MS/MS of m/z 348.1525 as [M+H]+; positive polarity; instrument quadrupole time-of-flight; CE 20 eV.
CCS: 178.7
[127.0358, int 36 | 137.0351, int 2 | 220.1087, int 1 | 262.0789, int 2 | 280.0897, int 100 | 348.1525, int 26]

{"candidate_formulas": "C21H21N3S (-1.1 ppm), C12H27ClFN3O3S (+1.9 ppm), C18H19F2N3O2 (+2.0 ppm), C13H22FN5O3S (+7.2 ppm), C9H23ClFN7O4 (-9.2 ppm); 62 CHNOPSFCl formulas within 10 ppm", "formula": "C18H19F2N3O2", "fragments": "280.0897 C13H12F2N3O2+, 127.0358 C7H5F2+", "groups": "amide, methoxy, benzene ring, aryl fluoride", "smiles": "COc1ccc(C(=O)N(Cc2cc(F)ccc2F)C2CCCC2)nn1"}
